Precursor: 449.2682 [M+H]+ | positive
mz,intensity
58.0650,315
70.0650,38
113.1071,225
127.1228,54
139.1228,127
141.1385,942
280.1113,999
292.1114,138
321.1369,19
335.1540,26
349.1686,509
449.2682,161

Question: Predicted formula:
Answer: C22H36N6O2S
Question: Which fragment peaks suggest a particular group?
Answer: 58.0650 = dimethyliminium
Question: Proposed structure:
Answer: CCOC(=O)c1sc2nc(CN(C)C)nc(N(C)CCCN3CCN(C)CC3)c2c1C
Question: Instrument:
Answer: Orbitrap ID-X
Question: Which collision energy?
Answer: 30% (normalized)
